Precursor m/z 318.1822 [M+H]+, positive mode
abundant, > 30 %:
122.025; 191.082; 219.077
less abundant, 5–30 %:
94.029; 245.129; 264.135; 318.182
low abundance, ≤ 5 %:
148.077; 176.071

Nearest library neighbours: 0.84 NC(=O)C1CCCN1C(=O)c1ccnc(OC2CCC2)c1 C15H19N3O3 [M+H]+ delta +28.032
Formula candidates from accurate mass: C9H25ClFN7O2 (+2.2 ppm), C17H23N3O3 (+3.1 ppm), C22H23NO (-9.6 ppm); 23 CHNOPSFCl formulas within 10 ppm
Which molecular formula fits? C17H23N3O3
Assign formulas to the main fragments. 219.077 C11H11N2O3+; 191.082 C10H11N2O2+; 122.025 C6H4NO2+
Enter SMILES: CN(C)C(=O)C1CCCN1C(=O)c1ccnc(OC2CCC2)c1
Which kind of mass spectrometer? Bruker timsTOF Pro 2
Energy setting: 20/40/60 eV combined
